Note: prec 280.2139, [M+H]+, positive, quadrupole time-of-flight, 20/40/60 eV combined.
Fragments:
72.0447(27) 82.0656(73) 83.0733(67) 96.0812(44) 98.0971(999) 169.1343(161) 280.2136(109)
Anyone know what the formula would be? C14H25N5O
Give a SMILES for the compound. N1CCC(C)(C)C1C(=O)NCCn1cnnc1C(C)C
Common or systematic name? 3,3-dimethyl-N-{2-[3-(propan-2-yl)-4H-1,2,4-triazol-4-yl]ethyl}pyrrolidine-2-carboxamide
